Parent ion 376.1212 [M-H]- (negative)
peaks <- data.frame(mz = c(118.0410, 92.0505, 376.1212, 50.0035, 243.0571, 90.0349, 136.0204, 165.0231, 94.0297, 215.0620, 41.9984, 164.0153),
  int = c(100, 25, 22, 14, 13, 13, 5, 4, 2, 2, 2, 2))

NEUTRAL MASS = 377.1288
FORMULA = C20H16FN5O2
DIAGNOSTIC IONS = 41.9984 = cyanate
SMILES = O=C(Cn1nnc2ccccc21)NCc1ccc(Oc2cccnc2)c(F)c1
INSTRUMENT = Orbitrap ID-X, MSn scans merged into one pseudo-MS2
COLLISION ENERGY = merged NCE 20/30/40/60
